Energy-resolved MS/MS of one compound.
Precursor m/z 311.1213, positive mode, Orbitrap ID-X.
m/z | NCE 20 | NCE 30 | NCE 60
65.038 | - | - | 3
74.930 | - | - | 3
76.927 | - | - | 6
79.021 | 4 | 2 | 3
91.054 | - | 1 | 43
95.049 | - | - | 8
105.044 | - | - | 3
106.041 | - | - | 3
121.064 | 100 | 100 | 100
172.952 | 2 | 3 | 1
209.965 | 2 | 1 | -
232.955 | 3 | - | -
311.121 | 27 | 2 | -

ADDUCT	[M+H]+
FRAGMENTS	121.064 C8H9O+, 91.054 C7H7+
FORMULA	C18H18N2OS
NAME	2-[(3-methoxybenzyl)sulfanyl]-5,6,7,8-tetrahydro-3-quinolinecarbonitrile
SMILES	COc1cccc(CSc2nc3c(cc2C#N)CCCC3)c1
